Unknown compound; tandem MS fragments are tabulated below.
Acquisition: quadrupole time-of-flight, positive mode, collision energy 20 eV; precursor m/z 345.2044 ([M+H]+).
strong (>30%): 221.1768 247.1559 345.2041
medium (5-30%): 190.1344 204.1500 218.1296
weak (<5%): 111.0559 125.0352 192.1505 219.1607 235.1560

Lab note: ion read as [M+H]+, so M = 345.2044 - 1.0073 = 344.1971 Da.
37 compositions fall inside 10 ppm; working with C17H24N6O2 (+3.0 ppm; RDBE 9).
MS2 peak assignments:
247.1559 C13H19N4O+, loss of C4H6N2O
221.1768 C12H21N4+, loss of C5H4N2O2
218.1296 C12H16N3O+, loss of C5H9N3O
204.1500 C12H18N3+, loss of C5H7N3O2
192.1505 C11H18N3+, loss of C6H7N3O2
190.1344 C11H16N3+, loss of C6H9N3O2
Q: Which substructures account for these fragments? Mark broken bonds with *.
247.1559 *C(=O)N1CC(c2nc(C(C)C)n[nH]2)C(C2CC2)C1
221.1768 *N1CC(c2nc(C(C)C)n[nH]2)C(C2CC2)C1
204.1500 *CC(c1nc(C(C)C)n[nH]1)C(C*)C1CC1
These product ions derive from CC(C)c1n[nH]c(C2CN(C(=O)c3c[nH]c(=O)n3C)CC2C2CC2)n1, molecular formula C17H24N6O2.
